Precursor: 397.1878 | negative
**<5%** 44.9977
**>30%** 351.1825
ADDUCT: [M+HCOO]-
FORMULA: C20H24N4O2
NEUTRAL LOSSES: CH2O2 (formic acid from the adduct) to 351.1825
GROUPS: amide; benzene ring; piperidine; pyrazole
SMILES: O=C(NC1CCCN(C(=O)c2ccccc2)C1)c1n[nH]c2c1CCCC2
INSTRUMENT: Orbitrap ID-X
COLLISION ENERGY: NCE 15
